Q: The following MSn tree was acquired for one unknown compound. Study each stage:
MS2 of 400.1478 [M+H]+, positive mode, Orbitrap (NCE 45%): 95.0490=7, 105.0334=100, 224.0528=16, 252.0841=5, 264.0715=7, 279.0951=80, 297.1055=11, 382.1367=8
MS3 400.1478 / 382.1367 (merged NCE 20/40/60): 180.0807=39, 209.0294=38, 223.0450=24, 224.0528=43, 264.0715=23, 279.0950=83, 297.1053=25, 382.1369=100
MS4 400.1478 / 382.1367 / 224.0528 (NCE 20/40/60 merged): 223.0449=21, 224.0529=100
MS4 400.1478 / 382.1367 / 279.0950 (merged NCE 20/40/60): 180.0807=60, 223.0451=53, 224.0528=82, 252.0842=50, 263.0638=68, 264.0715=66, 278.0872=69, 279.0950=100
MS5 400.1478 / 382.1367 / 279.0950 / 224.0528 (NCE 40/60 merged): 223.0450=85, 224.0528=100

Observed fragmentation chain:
C24H22N3OS+, minus H2O gives C24H20N3S+, minus C7H5N gives C17H15N2S+, minus C3H5N gives C14H10NS+
1. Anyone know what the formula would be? C24H21N3OS
2. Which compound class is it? Benzene and substituted derivatives / Benzoic acids and derivatives
3. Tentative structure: c1ccc(C(=O)Nc2cc(-c3sc(CC)nc3-c3cccc(C)c3)ccn2)cc1
